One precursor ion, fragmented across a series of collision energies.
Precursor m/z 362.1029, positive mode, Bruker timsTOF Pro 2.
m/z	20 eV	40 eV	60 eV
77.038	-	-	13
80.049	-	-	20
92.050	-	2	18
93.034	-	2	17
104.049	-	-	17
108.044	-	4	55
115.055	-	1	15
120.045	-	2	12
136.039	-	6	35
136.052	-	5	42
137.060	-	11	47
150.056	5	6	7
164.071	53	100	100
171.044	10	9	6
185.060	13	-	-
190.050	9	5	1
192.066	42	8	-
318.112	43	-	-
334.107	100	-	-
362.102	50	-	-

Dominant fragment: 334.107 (C20H16NO4+) at low energy, 164.071 (C9H10NO2+) at high energy.
ADDUCT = [M+H-CH3OH]+
FRAGMENTS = 334.107 C20H16NO4+, 318.112 C20H16NO3+, 192.066 C10H10NO3+, 185.060 C12H9O2+, 164.071 C9H10NO2+, 137.060 C8H9O2+, 136.052 C8H8O2+, 136.039 C7H6NO2+
FORMULA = C22H19NO6
SMILES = COC(=O)c1ccc2ccccc2c1OCC(=O)Nc1ccc2c(c1)OCCO2
